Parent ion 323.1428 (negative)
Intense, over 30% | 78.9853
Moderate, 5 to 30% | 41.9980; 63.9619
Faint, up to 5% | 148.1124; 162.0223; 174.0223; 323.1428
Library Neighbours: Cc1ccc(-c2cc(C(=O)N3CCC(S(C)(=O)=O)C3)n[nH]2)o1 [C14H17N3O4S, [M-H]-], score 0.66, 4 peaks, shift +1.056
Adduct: [M-H]-
Formula: C16H24N2O3S
Diagnostic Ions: 41.9980 = cyanate
Smiles: CS(=O)(=O)C1CCN(C(=O)Nc2ccc(C(C)(C)C)cc2)C1
Instrument: Orbitrap ID-X
Collision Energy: NCE 30%
